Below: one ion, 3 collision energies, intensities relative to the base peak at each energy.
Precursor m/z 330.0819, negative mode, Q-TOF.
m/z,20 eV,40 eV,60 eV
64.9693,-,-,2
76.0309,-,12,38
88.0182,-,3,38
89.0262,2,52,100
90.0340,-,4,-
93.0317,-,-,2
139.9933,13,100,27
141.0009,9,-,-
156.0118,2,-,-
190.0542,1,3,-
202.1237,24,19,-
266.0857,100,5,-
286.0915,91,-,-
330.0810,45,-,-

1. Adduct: [M-H]-
2. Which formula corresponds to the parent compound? C14H18FNO5S
3. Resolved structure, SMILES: CC1COCCC1CNS(=O)(=O)c1ccc(C(=O)O)cc1F
